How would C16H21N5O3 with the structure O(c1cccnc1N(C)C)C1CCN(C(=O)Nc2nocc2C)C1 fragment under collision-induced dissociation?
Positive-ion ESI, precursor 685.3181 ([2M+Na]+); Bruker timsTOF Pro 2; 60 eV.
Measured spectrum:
above 30% of base peak at m/z 230.1274.
5-30% at m/z 147.0164, 216.0750, 176.0455.
CCS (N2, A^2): 258.0
